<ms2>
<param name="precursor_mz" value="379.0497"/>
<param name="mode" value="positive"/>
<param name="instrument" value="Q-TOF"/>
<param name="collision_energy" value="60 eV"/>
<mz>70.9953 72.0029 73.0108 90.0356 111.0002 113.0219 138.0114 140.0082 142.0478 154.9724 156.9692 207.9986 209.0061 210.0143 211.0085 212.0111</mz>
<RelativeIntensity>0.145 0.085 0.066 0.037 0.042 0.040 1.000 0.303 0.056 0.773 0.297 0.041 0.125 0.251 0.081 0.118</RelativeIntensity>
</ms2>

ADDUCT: [M+H]+
FORMULA: C15H14ClF3N2O2S
SMILES: Cc1nc(-c2cccc(Cl)c2)sc1C(=O)N(C)CC(O)C(F)(F)F
